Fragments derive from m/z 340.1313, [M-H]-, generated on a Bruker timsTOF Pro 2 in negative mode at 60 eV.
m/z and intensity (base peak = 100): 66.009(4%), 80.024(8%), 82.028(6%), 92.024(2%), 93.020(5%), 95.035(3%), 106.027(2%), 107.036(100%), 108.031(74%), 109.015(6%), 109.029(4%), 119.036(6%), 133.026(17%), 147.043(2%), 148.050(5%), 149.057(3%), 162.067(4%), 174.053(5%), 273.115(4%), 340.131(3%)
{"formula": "C16H16FN7O", "smiles": "Cc1nc(C(=O)N2CCCC2c2cccc(F)c2)nn1-c1nnc[nH]1", "name": "3-[2-(3-fluorophenyl)pyrrolidine-1-carbonyl]-5-methyl-1-(4H-1,2,4-triazol-3-yl)-1H-1,2,4-triazole"}
